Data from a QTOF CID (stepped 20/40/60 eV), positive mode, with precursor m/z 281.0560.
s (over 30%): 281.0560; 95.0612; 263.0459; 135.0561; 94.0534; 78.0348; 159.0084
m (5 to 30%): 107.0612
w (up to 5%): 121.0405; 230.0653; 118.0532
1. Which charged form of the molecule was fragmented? [M+H]+
2. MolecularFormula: C13H10F2N2OS
3. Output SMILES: c1(F)cc(SCC(=O)Nc2ccccn2)ccc1F
